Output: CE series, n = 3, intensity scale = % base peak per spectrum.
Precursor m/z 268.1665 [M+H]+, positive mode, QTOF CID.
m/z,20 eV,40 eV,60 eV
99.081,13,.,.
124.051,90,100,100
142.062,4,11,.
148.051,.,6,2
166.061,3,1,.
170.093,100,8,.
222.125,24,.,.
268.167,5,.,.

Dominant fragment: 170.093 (C7H12N3O2+) at low energy, 124.051 (C5H6N3O+) at high energy.
Fragments	222.125 C11H16N3O2+; 170.093 C7H12N3O2+; 142.062 C5H8N3O2+; 124.051 C5H6N3O+; 99.081 C6H11O+
Formula	C13H21N3O3
Smiles	O=C(OCC)c1cn(C)nc1NC(=O)CC(C)(C)C
